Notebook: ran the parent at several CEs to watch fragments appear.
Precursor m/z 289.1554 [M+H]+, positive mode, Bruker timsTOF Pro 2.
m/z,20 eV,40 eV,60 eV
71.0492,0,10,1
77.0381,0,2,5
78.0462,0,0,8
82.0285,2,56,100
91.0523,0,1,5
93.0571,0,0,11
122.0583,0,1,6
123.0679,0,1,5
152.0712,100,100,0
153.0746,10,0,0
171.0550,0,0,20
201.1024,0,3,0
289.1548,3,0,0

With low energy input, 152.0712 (C8H10NO2+) is the prominent product ion; with high energy input, 82.0285 (C4H4NO+) is.
Fragments	152.0712 C8H10NO2+, 93.0571 C6H7N+, 82.0285 C4H4NO+
Formula	C16H20N2O3
Smiles	COc1ccc(C)cc1NC(=O)c1c(C)noc1C(C)C
Name	N-(2-methoxy-5-methylphenyl)-3-methyl-5-(propan-2-yl)-1,2-oxazole-4-carboxamide
